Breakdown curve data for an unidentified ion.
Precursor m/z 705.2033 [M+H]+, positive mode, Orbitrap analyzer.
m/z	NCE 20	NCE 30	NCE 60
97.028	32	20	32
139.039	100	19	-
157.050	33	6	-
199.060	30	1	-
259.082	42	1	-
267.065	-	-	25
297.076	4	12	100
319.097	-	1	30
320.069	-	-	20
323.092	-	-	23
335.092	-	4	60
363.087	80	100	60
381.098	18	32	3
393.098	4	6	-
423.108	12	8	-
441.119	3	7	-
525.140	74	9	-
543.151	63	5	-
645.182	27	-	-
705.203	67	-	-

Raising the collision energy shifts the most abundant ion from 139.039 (C7H7O3+) to 297.076 (C17H13O5+).
{"fragments": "645.182 C31H33O15+; 543.151 C27H27O12+; 525.140 C27H25O11+; 423.108 C23H19O8+; 381.098 C21H17O7+; 363.087 C21H15O6+; 335.092 C20H15O5+; 323.092 C19H15O5+", "formula": "C33H36O17", "smiles": "COc1c(C2OCC(OC(C)=O)C(OC(C)=O)C2OC(C)=O)c(O)cc2oc(-c3ccc(OC4OC(CO)C(O)C(O)C4O)cc3)cc(=O)c12"}
